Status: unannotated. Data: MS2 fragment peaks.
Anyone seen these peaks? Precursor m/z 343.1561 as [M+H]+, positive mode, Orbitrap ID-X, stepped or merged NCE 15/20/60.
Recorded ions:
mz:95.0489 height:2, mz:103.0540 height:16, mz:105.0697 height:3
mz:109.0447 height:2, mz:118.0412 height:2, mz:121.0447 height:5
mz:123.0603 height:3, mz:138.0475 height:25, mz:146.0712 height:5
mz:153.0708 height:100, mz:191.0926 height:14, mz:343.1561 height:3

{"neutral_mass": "342.1492", "precursor_ion": "C18H20FN4O2+", "fragments": "191.0926 C9H11N4O+, 153.0708 C9H10FO+, 146.0712 C8H8N3+, 138.0475 C8H7FO+, 103.0540 C8H7+", "diagnostic_ions": "109.0447 = fluorobenzyl", "formula": "C18H19FN4O2", "rdbe": "11", "groups": "amide, methoxy, benzene ring, pyridine, pyrazole, aryl fluoride", "smiles": "COc1ccc(C(C)NC(=O)Cn2nc(C)c3cccnc32)cc1F"}
